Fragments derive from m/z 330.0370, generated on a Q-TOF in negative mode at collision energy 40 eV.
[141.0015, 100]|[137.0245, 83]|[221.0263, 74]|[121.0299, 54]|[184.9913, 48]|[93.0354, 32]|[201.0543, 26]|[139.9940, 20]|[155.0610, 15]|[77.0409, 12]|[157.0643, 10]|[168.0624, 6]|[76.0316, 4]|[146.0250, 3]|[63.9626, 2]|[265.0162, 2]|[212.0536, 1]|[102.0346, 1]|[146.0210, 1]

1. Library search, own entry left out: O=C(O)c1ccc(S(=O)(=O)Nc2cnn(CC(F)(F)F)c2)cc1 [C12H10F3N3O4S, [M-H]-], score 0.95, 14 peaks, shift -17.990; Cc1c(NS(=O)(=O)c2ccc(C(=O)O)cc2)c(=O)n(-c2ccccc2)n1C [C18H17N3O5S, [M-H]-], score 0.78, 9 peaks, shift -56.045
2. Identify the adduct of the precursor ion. [M-H]-
3. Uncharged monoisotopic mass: 331.0438
4. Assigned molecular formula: C12H11F2N3O4S
5. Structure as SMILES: O=C(O)c1ccc(S(=O)(=O)Nc2cnn(CC(F)F)c2)cc1
6. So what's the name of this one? 4-{[1-(2,2-difluoroethyl)-1H-pyrazol-4-yl]sulfamoyl}benzoic acid
